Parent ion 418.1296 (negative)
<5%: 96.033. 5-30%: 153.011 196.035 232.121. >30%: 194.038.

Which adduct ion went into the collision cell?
[M+HCOO]-
Which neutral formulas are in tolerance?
C14H29FNO3PS2 (+0.9 ppm), C11H19F4N7OS (+1.6 ppm), C18H20ClN5O2 (+2.3 ppm), C16H16FN7O3 (+4.1 ppm), C18H25ClFNO2S (+9.5 ppm); 95 CHNOPSFCl formulas within 10 ppm
Formula:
C18H20ClN5O2
Structure, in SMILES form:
C(=O)(NC(C)c1cc2cc(Cl)ccc2o1)NC(C)c1nnc2n1CCC2
Instrument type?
Bruker timsTOF Pro 2
Energy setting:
40 eV
CCS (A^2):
205.7
